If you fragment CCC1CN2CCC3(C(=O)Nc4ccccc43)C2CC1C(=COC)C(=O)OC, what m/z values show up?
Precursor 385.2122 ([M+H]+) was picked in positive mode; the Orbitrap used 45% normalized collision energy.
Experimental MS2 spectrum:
BIG PEAKS (> 30 %): 160.0759 | MID-SIZE PEAKS (5–30 %): 56.0496 / 70.0652 / 110.0965 / 132.0809 / 144.0810 / 171.1019 / 215.1184 / 226.1442 / 267.1498 / 269.1653 / 385.2125
